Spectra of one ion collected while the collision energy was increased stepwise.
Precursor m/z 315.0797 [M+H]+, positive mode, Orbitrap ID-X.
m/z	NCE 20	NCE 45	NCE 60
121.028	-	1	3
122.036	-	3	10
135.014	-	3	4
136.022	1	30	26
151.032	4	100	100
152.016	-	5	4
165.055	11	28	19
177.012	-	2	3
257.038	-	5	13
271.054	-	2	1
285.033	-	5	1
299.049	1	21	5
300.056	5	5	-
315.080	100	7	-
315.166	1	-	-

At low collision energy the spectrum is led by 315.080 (C16H15N2O3S+); at high energy, 151.032 (C7H7N2S+) takes over.
FRAGMENTS: 299.049 C15H11N2O3S+; 257.038 C13H9N2O2S+; 165.055 C9H9O3+; 151.032 C7H7N2S+; 136.022 C7H6NS+
FORMULA: C16H14N2O3S
SMILES: c1(OC)c(OC)cccc1C(=O)Nc1ccc2ncsc2c1
